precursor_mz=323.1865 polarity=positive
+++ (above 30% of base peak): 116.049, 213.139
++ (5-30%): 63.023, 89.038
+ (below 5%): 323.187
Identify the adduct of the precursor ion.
[M+H]+
Neutral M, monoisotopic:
322.1794
Molecular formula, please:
C19H22N4O
Can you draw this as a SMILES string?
Cc1ccc(OCC2CCN(Cc3ccc(C#N)cc3)CC2)nn1
Instrument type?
Orbitrap ID-X, MSn scans merged into one pseudo-MS2
Collision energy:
merged NCE 20/30/40/60
